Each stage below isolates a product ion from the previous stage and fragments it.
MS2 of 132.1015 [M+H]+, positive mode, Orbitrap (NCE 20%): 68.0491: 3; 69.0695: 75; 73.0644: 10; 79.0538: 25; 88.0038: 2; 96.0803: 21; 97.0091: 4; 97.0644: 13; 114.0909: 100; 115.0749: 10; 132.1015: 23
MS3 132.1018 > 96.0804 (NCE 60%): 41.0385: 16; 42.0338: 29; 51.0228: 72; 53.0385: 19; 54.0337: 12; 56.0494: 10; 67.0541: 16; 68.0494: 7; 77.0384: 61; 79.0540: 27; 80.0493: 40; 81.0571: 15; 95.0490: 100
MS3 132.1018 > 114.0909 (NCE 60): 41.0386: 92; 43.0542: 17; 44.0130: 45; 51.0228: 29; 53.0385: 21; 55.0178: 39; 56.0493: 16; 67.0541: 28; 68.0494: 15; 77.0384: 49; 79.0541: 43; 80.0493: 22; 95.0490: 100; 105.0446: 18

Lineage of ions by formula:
C6H14NO2+ -(H4O2)-> C6H10N+
C6H14NO2+ -(H2O)-> C6H12NO+
- Write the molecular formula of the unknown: C6H13NO2
- Assigned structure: NCCCCCC(=O)O
- Proposed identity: 6-aminohexanoic acid
- Family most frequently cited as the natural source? Brassicaceae
